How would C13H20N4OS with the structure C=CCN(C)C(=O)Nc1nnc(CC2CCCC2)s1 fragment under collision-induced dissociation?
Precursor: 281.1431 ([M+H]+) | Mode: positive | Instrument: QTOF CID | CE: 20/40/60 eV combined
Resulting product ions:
98.061 (9), 142.008 (11), 210.071 (100), 281.144 (47)
